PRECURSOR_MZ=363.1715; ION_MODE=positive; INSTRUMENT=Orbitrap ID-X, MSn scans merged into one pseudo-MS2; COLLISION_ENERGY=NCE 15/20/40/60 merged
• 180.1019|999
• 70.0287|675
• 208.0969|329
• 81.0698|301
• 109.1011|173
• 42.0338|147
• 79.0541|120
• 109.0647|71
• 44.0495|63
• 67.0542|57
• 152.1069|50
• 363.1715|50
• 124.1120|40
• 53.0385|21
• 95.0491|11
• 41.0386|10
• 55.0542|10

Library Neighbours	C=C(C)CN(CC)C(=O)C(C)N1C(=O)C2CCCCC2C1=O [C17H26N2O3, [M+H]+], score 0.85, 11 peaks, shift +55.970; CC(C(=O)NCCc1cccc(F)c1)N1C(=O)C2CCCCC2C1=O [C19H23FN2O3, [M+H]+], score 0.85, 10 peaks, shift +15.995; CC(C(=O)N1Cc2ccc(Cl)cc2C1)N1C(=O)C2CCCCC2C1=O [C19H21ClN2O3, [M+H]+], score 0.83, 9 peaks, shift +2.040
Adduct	[M+H]+
Formula	C19H23FN2O4
Fragments	208.0969 C11H14NO3+, 180.1019 C10H14NO2+, 81.0698 C6H9+, 70.0287 C3H4NO+, 42.0338 C2H4N+
Smiles	c1(F)ccc(NC(=O)C(C)N2C(=O)C3CCCCC3C2=O)c(OCC)c1
Name	2-(1,3-dioxo-octahydro-1H-isoindol-2-yl)-N-(2-ethoxy-4-fluorophenyl)propanamide
